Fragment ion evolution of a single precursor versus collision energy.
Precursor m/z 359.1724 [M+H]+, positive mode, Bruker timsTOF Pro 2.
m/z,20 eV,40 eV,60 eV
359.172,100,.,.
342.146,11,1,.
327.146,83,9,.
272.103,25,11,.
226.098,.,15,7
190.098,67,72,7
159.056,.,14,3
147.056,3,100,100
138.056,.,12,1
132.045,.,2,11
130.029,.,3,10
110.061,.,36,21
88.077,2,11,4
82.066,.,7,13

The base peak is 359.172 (C18H23N4O4+) when the collision energy is low and 147.056 (C8H7N2O+) when it is high.
Fragments	342.146 C18H20N3O4+, 327.146 C17H19N4O3+, 272.103 C14H14N3O3+, 226.098 C13H12N3O+, 190.098 C10H12N3O+, 159.056 C9H7N2O+, 147.056 C8H7N2O+, 138.056 C7H8NO2+
Formula	C18H22N4O4
Smiles	N1(CCOC)CC(C(=O)N(C)Cc2nc3ccccc3c(=O)[nH]2)CC1=O
Name	1-(2-methoxyethyl)-N-methyl-5-oxo-N-[(4-oxo-3,4-dihydroquinazolin-2-yl)methyl]pyrrolidine-3-carboxamide
